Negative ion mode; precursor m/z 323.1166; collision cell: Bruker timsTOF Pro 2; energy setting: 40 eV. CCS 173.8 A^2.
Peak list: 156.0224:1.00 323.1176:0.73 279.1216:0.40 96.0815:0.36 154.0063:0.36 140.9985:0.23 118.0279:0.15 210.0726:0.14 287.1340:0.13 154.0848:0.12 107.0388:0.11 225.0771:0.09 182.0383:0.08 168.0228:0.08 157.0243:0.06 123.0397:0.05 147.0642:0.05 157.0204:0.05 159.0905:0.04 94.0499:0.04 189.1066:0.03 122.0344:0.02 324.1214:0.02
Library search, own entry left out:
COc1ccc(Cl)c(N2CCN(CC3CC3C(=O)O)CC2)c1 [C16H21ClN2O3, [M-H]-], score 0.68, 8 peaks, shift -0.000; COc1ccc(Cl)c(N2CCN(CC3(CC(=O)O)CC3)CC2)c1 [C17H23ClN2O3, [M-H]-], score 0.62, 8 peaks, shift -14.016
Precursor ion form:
[M-H]-
Elemental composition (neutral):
C16H21ClN2O3
Which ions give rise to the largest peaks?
279.1216 C15H20ClN2O-, 225.0771 C11H14ClN2O-, 154.0848 C8H12NO2-, 118.0279 C7H4NO-, 96.0815 C6H10N-
functional_groups:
carboxylic acid, methoxy, tertiary amine, aniline nitrogen, benzene ring, piperazine, aryl chloride
Suggested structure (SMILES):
C1CC1(CN1CCN(c2cc(OC)ccc2Cl)CC1)C(=O)O
